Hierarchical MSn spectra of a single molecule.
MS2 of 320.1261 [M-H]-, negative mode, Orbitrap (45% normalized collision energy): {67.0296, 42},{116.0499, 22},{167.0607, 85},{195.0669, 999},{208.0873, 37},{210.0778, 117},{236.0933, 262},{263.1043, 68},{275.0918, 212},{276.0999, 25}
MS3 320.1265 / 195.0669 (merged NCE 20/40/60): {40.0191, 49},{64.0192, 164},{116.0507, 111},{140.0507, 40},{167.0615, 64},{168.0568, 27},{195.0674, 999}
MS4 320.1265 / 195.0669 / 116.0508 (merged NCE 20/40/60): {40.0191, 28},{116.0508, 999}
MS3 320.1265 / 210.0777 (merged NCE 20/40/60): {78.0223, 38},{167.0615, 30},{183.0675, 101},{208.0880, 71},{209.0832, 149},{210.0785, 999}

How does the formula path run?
C16H14N7O-, minus C5H7N3O gives C11H7N4-
C16H14N7O-, minus C5H6N2O gives C11H8N5-
What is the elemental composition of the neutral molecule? C16H15N7O. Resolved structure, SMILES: OCCn1cc(Nc2ccc3nnc(-c4ccccc4)n3n2)cn1.
